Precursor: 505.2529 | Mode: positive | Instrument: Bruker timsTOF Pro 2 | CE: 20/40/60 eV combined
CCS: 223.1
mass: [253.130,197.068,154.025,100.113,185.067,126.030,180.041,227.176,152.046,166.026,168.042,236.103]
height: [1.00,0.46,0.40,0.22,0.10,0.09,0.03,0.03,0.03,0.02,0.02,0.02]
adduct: [2M+H]+
neutral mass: 252.1222
formula: C11H16N4O3
smiles: CN(C(=O)c1[nH]c(=O)[nH]c(=O)c1N)C1CC1(C)C
